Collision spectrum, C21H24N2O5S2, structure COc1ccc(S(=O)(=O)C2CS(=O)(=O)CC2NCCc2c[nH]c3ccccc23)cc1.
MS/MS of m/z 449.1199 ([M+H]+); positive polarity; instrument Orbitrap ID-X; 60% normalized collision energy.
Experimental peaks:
M/Z:
117.0695,132.0804,143.0726,144.0803
Abund:
7,11,4,100
ann:
-,C9H10N+,C10H9N+,C10H10N+
